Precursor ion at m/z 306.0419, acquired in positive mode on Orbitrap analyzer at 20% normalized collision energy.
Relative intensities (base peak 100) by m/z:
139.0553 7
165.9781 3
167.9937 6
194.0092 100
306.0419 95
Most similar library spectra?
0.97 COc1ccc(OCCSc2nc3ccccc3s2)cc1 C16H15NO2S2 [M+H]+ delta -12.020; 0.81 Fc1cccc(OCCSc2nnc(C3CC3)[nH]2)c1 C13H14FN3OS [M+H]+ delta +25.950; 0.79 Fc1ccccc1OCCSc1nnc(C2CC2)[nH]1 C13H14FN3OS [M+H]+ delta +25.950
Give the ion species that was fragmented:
[M+H]+
Formula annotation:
C15H12FNOS2
Output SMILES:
Fc1ccccc1OCCSc1nc2ccccc2s1
Exam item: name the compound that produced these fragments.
Bernzothiazole, 2-[2-(2-fluorophenoxy)ethylthio]-
